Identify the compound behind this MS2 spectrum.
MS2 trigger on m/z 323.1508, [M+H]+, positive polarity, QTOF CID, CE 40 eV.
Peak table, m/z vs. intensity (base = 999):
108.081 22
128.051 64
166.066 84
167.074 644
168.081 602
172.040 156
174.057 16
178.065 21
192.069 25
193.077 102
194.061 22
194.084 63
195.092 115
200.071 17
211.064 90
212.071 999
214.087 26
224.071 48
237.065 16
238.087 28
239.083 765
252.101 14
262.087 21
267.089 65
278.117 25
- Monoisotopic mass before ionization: 322.1430
- Identify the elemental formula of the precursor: C18H19N4O2+
- Top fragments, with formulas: 267.089 C14H11N4O2+; 172.040 C10H6NO2+; 166.066 C12H8N+
- Fragment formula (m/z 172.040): C10H6NO2+
- NEUTRAL_LOSSES: C4H8 (butene) to 267.089
- Molecular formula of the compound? C18H18N4O2
- rdbe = 12
- Moieties: carboxylic acid, benzene ring, pyridine
- Best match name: 2-[2-(1-tert-butyl-1H-1,2,3-triazol-4-yl)ethenyl]quinoline-6-carboxylic acid
- Suggested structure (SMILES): CC(C)(C)n1cc(C=Cc2ccc3cc(C(=O)O)ccc3n2)nn1
